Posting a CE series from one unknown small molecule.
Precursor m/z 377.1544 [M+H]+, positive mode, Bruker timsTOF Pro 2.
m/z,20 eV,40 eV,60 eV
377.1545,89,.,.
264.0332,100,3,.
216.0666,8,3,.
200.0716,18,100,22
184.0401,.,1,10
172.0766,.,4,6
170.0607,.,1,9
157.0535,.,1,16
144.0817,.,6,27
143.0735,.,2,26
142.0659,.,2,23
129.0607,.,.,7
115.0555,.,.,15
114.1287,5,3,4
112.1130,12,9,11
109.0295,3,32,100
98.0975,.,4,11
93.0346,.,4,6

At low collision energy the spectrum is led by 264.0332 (C12H10NO4S+); at high energy, 109.0295 (C6H5O2+) takes over.
fragments: 264.0332 C12H10NO4S+; 200.0716 C12H10NO2+; 184.0401 C11H6NO2+; 144.0817 C10H10N+; 143.0735 C10H9N+; 142.0659 C10H8N+; 112.1130 C7H14N+; 109.0295 C6H5O2+
formula: C19H24N2O4S
smiles: Cc1ccoc1C(=O)Nc1ccc(S(=O)(=O)N2CC(C)CC(C)C2)cc1
